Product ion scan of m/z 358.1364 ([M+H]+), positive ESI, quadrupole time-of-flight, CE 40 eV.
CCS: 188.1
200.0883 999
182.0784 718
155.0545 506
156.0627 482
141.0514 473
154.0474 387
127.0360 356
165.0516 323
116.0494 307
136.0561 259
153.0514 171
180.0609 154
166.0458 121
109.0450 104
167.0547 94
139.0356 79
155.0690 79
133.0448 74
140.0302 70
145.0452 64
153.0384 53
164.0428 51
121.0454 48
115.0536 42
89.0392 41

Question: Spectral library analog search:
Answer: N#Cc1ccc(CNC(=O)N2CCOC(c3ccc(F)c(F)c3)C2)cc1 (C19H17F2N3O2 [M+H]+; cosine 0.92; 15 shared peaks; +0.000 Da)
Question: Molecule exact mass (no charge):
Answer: 357.1289
Question: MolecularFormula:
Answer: C19H17F2N3O2
Question: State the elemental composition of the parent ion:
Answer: C19H18F2N3O2+
Question: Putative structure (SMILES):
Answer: N#Cc1cccc(CNC(=O)N2CCOC(c3ccc(F)c(F)c3)C2)c1
